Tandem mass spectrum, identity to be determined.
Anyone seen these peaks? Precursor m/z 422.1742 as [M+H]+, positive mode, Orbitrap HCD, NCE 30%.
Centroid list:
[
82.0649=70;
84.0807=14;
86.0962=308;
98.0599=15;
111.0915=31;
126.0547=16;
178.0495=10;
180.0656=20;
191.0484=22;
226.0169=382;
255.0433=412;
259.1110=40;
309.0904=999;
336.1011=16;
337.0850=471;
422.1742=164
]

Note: [M+H]+ assumed; M = 422.1742 - 1.0073 = 421.1669 Da.
How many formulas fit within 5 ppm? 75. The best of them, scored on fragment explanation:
C18H29F2N3O2S2 0.0 ppm, 100%
C20H27N3O5S -0.5 ppm, 100%
C18H21F2N7O3 -1.1 ppm, 100%
C14H28N7O4PS +1.9 ppm, 100%
C13H27N9O3S2 -2.1 ppm, 100%
Fragments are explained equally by C20H27N3O5S and C18H21F2N7O3; identified formula C20H27N3O5S (-0.5 ppm, RDBE 9).
Main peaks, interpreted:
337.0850 C15H17N2O5S+, loss of C5H11N
309.0904 C14H17N2O4S+, loss of C6H11NO
259.1110 C11H19N2O3S+, loss of C9H9NO2
255.0433 C10H11N2O4S+, loss of C10H17NO
226.0169 C9H8NO4S+, loss of C11H20N2O
111.0915 C6H11N2+, loss of C14H17NO5S
86.0962 C5H12N+, loss of C15H16N2O5S
82.0649 C5H8N+, loss of C15H20N2O5S
Best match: CC1Oc2ccc(S(=O)(=O)N3CCC(C(=O)NC4CCCC4)CC3)cc2NC1=O [C20H27N3O5S]
